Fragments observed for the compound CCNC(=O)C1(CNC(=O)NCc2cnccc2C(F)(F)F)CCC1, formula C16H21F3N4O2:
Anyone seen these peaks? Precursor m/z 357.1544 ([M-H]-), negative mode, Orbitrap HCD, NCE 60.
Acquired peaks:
[126.0918] 999 (C7H12NO-)
[41.9981] 794 (CNO-)
[98.0606] 421 (C5H8NO-)
[68.9952] 128 (CF3-)
[128.0312] 113 (C6H4F2N-)
[155.1183] 80 (C8H15N2O-)
